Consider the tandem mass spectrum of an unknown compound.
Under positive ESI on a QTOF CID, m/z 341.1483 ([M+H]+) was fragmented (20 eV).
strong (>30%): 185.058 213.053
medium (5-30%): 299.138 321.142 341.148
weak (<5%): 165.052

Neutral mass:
340.1399
What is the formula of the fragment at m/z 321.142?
C17H19F2N2O2+
Chemical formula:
C17H19F3N2O2
Give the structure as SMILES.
CC(=O)N1CCN(C(=O)C2(c3cccc(C(F)(F)F)c3)CC2)CC1
